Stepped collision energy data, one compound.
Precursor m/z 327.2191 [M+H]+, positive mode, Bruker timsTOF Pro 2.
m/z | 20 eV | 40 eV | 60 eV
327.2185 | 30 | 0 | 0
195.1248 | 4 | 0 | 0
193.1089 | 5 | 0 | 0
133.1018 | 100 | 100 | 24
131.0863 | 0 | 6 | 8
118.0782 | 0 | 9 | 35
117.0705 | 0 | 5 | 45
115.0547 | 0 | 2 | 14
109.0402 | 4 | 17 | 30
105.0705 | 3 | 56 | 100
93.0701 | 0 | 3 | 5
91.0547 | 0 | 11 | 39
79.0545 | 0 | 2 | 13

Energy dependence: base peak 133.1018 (C10H13+) at low CE -> 105.0705 (C8H9+) at high CE.
{"fragments": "133.1018 C10H13+, 118.0782 C9H10+, 117.0705 C9H9+, 115.0547 C9H7+, 109.0402 C5H5N2O+, 105.0705 C8H9+, 91.0547 C7H7+, 79.0545 C6H7+", "formula": "C19H26N4O", "smiles": "CC(C)c1ccc(CN2CCN(C(=O)c3cnn(C)c3)CC2)cc1"}
